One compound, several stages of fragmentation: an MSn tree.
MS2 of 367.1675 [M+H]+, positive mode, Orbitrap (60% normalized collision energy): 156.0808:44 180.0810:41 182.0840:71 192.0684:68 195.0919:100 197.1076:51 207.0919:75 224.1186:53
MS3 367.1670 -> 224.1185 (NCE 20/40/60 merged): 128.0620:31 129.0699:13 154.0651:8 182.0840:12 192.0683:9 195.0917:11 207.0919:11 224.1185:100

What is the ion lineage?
C22H19N6+ -(C8H5N3)-> C14H14N3+
1. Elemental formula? C22H18N6
2. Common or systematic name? Rilpivirine
3. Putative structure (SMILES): Cc1cc(C=CC#N)cc(C)c1Nc1ccnc(Nc2ccc(C#N)cc2)n1
